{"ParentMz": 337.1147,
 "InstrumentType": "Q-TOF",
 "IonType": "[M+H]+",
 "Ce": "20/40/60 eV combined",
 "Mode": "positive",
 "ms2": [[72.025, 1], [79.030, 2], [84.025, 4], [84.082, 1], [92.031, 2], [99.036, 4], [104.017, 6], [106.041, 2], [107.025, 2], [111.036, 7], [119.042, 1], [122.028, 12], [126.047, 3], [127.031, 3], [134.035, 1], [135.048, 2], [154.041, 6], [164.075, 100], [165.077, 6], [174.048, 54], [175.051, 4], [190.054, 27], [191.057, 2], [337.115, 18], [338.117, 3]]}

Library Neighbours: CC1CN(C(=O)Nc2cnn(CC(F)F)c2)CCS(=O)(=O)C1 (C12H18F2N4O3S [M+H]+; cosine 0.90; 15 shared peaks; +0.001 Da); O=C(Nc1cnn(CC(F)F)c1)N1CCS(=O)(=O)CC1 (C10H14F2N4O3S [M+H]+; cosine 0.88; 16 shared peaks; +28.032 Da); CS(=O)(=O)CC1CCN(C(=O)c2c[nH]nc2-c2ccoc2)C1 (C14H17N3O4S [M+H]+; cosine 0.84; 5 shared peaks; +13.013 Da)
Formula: C12H18F2N4O3S
Fragments: 190.054 C7H12NO3S+; 174.048 C6H6F2N3O+; 164.075 C6H14NO2S+; 122.028 C3H8NO2S+; 111.036 C5H4FN2+
Groups: sulfone, urea, pyrazole
Smiles: CC1CCN(C(=O)Nc2cnn(CC(F)F)c2)CCS1(=O)=O
Name: N-[1-(2,2-difluoroethyl)-1H-pyrazol-4-yl]-7-methyl-1,1-dioxo-1lambda6,4-thiazepane-4-carboxamide
